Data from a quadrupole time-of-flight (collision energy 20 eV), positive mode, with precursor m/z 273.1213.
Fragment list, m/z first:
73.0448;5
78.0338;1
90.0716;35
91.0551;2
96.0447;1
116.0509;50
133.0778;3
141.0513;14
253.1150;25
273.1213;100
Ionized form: [M+H]+
Possible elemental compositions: C13H15F3N2O (+1.4 ppm), C7H20N4O5S (-5.2 ppm), C8H18F2N4O2S (+8.0 ppm); 25 CHNOPSFCl formulas within 10 ppm
Write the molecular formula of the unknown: C13H15F3N2O
Fragment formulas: 253.1150 C13H15F2N2O+, 116.0509 C5H7FNO+, 90.0716 C4H9FN+
Structure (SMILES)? N(C(=O)N1CC(CF)C1)C(c1ccccc1)C(F)F
